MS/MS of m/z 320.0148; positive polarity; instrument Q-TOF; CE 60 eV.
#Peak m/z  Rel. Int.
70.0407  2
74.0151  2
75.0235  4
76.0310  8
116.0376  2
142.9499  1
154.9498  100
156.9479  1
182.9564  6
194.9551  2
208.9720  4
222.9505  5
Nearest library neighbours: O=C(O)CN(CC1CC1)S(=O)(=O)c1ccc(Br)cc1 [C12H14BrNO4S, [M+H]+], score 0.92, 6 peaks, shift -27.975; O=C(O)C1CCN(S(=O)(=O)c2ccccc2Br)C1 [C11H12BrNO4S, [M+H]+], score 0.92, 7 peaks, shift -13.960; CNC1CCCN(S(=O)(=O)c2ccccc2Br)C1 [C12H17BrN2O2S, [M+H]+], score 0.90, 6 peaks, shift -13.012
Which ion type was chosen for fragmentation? [M+H]+
Molecular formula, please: C12H10BrN5O
Assign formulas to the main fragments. 222.9505 C8H4BrN2O+; 208.9720 C8H6BrN2+; 154.9498 C6H4Br+; 76.0310 C6H4+; 75.0235 C6H3+
Does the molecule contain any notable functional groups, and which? benzene ring; aryl bromide
Propose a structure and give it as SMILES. c1cc(Br)cc(-c2noc(CCn3cncn3)n2)c1
Name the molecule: 3-(3-bromophenyl)-5-[2-(1H-1,2,4-triazol-1-yl)ethyl]-1,2,4-oxadiazole
